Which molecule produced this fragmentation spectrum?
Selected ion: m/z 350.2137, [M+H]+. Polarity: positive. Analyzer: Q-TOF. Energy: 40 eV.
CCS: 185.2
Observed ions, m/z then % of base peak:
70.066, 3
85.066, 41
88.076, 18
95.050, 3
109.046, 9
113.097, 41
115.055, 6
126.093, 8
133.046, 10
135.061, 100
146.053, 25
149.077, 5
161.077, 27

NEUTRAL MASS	349.2053
PRECURSOR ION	C20H29FNO3+
FRAGMENTS	135.061 C9H8F+; 113.097 C7H13O+; 85.066 C5H9O+
DIAGNOSTIC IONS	109.046 = fluorobenzyl
FORMULA	C20H28FNO3
RDBE	7
GROUPS	amide; benzene ring; aryl fluoride
SMILES	CCOC1(C(=O)N(C)C2CCOC(c3ccc(F)cc3)C2)CCCC1
